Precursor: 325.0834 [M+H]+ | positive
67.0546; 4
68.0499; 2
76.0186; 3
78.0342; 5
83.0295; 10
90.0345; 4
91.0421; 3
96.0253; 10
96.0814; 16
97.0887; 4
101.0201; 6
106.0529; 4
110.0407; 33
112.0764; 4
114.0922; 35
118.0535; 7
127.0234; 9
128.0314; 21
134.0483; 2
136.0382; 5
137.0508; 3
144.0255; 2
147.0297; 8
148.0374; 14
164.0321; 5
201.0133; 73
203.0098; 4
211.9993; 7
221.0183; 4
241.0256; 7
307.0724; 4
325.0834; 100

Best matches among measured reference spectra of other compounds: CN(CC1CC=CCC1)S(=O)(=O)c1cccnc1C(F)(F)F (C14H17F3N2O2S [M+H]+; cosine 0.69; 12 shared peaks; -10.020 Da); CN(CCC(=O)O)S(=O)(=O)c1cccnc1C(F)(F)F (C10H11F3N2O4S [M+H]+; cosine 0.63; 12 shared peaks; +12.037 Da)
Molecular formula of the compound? C12H15F3N2O3S
Which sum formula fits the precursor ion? C12H16F3N2O3S+
Which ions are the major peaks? 241.0256 C7H8F3N2O2S+, 201.0133 C7H6FN2O2S+, 148.0374 C6H5F3N+, 114.0922 C6H12NO+, 96.0814 C6H10N+
Functional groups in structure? alcohol, sulfonamide, pyridine, trifluoromethyl
Structure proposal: CN(CC1(O)CCC1)S(=O)(=O)c1cccnc1C(F)(F)F
MS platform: Bruker timsTOF Pro 2
CE: stepped 20/40/60 eV
CCS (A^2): 162.3
